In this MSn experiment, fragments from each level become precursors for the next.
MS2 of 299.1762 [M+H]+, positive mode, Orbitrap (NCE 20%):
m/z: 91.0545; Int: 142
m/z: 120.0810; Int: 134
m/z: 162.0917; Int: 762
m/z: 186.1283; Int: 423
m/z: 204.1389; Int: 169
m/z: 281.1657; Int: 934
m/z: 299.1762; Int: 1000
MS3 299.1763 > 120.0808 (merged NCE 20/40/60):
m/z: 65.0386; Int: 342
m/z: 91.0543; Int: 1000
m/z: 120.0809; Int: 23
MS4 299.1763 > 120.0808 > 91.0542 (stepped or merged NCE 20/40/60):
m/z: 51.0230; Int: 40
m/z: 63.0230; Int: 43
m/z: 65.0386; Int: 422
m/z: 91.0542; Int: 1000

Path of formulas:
C18H23N2O2+ -(C10H13NO2)-> C8H10N+ -(CH3N)-> C7H7+
FORMULA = C18H22N2O2
SMILES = O=c1ccccn1CC1(O)CCN(Cc2ccccc2)CC1
